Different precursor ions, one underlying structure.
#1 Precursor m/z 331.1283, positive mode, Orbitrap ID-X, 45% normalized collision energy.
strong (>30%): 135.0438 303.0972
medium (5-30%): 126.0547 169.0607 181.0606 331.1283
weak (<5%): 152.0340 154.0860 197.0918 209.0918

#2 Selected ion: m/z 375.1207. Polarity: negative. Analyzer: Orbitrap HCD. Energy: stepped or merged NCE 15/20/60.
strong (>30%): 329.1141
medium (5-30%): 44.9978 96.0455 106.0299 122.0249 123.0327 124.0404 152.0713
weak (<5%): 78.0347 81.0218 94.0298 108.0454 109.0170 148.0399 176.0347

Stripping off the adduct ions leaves 330.1210 from 331.1283 as [M+H]+; 330.1225 from 375.1207 as [M+HCOO]-.
Which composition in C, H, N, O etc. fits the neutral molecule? C17H18N2O5
Which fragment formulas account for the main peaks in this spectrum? from the [M+HCOO]- precursor, 329.1141 C17H17N2O5-, 152.0713 C8H10NO2-, 123.0327 C6H5NO2-, 122.0249 C6H4NO2-, 96.0455 C5H6NO-
Report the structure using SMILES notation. CCOc1cn(C)c(C(=O)NCc2ccc3c(c2)OCO3)cc1=O
